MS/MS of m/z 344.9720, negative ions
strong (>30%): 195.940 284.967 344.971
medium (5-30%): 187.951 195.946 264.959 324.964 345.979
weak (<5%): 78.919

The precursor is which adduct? [M-H]-. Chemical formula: C12H12BrFN2O2S. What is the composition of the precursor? C12H11BrFN2O2S-. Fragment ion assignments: 324.964 C12H10BrN2O2S-, 284.967 C10H7BrFN2O2-, 264.959 C10H6BrN2O2-, 195.940 C7H3BrNO-, 187.951 C6H4BrFN-, 78.919 Br-. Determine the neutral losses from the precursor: FH (hydrogen fluoride) to 324.964. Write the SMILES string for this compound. O=C(Nc1cc(Br)ccc1F)C(=O)N1CCSCC1. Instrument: Bruker timsTOF Pro 2. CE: 20 eV. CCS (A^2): 168.8.
